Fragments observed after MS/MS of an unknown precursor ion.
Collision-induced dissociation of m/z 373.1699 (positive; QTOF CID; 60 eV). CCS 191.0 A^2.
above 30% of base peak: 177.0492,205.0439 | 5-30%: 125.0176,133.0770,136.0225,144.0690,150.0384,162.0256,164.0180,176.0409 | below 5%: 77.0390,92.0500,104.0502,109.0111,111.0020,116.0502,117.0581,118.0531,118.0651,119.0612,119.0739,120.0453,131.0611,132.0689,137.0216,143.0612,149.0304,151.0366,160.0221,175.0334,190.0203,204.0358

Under [M+H]+, neutral M equals 373.1699 - 1.0073 = 372.1626 Da.
Accurate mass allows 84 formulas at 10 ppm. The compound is C19H24N4O2S (+1.7 ppm, 10 rings plus double bonds).
Interpreting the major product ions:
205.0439 C10H9N2OS+, loss of C9H16N2O
177.0492 C9H9N2S+, loss of C10H16N2O2
162.0256 C8H6N2S+, loss of C11H19N2O2
144.0690 C9H8N2+, loss of C10H17N2O2S
133.0770 C8H9N2+, loss of C11H16N2O2S
Explained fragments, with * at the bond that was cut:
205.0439 *C(=O)c1cc(C)n(-c2nccs2)c1C
177.0492 *c1cc(C)n(-c2nccs2)c1C
Assigned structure c1c(C(=O)N2CCC3(CCN(C)C3=O)CC2)c(C)n(-c2nccs2)c1C; molecular formula C19H24N4O2S.
